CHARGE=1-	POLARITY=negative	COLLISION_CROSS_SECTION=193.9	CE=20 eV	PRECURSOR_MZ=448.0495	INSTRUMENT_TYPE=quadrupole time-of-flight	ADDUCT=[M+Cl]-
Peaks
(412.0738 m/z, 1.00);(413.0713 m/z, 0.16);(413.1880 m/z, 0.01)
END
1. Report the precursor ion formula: C15H19Cl2F3N3O3S-
2. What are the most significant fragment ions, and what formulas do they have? 412.0738 C15H18ClF3N3O3S-
3. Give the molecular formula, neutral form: C15H19ClF3N3O3S
4. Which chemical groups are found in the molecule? amide, tertiary amine, sulfonamide, benzene ring, piperidine, trifluoromethyl, aryl chloride
5. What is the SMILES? CNC(=O)CN1CCC(NS(=O)(=O)c2ccc(Cl)cc2C(F)(F)F)CC1
